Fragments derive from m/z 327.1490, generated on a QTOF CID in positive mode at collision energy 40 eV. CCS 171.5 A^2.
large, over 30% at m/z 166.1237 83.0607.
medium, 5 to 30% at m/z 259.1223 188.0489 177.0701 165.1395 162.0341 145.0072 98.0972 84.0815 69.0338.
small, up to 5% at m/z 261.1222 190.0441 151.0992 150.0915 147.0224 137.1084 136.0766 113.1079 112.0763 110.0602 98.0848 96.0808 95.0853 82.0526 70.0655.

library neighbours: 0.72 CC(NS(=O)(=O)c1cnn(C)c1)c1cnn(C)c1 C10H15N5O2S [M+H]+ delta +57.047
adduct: [M+H]+
neutral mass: 326.1413
candidate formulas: C14H22N4O3S (+1.4 ppm), C9H17F3N8O2 (-2.9 ppm), C12H27N2O4PS (-3.7 ppm), C12H19FN8S (-6.2 ppm), C11H26N4O3S2 (-8.9 ppm); 44 CHNOPSFCl formulas within 10 ppm
formula: C14H22N4O3S
fragments: 188.0489 C6H10N3O2S+, 166.1237 C10H16NO+, 83.0607 C4H7N2+
groups: amide, sulfonamide, piperazine, imidazole
smiles: Cn1cnc(S(=O)(=O)N2CCN(C(=O)C3CC3)CC2(C)C)c1
